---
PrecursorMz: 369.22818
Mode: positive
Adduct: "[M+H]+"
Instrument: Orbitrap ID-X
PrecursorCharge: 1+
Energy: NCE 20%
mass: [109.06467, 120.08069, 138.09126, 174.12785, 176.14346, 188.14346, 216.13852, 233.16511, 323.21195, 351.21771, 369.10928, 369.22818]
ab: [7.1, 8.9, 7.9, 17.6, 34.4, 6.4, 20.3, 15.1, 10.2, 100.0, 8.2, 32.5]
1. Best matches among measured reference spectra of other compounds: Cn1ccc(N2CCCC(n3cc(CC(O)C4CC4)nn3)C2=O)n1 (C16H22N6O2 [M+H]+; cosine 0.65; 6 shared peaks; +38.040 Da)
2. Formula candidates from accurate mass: C21H28N4O2 (-0.9 ppm), C16H29ClN8 (+1.4 ppm), C18H34F2O3S (+3.3 ppm); 19 CHNOPSFCl formulas within 5 ppm
3. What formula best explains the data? C21H28N4O2
4. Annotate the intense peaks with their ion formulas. 351.21771 C21H27N4O+; 216.13852 C14H18NO+; 176.14346 C12H18N+
5. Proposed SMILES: c1cccc(CC2CCN(C(=O)Cn3cc(CC4(O)CCC4)nn3)CC2)c1
